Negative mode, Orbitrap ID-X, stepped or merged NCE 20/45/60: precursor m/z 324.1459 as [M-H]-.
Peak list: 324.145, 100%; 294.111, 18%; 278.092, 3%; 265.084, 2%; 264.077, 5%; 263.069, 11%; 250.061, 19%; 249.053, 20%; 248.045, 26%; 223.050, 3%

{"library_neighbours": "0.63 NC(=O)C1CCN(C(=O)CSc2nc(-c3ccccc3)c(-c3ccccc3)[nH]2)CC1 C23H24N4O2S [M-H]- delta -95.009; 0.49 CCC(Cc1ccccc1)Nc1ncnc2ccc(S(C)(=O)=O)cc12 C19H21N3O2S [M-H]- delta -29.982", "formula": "C17H19N5O2", "fragments": "250.061 C14H8N3O2-; 249.053 C14H7N3O2-; 248.045 C14H6N3O2-", "class": "Isoquinolines and derivatives / Isoquinoline quinones", "smiles": "NCCNc1ccc(NCCN)c2c1C(=O)c1ccncc1C2=O", "name": "Pixantrone"}
